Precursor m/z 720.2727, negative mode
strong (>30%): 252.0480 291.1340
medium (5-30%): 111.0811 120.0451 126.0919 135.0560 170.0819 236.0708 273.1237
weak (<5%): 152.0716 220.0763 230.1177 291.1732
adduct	[M-H]-
neutral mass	721.2822
formula	C41H43N3O7S
precursor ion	C41H42N3O7S-
fragments	291.1340 C15H19N2O4-, 273.1237 C15H17N2O3-, 252.0480 C15H10NOS-, 170.0819 C8H12NO3-, 126.0919 C7H12NO-, 120.0451 C7H6NO-, 111.0811 C7H11O-
rdbe	22
class	Azoles / Oxazoles
groups	amide, alcohol, thioether, benzene ring
name	Tubacin
smiles	O=C(CCCCCCC(=O)Nc1ccc(C2OC(CSc3nc(-c4ccccc4)c(-c4ccccc4)o3)CC(c3ccc(CO)cc3)O2)cc1)NO
instrument	Orbitrap ID-X
collision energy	NCE 30
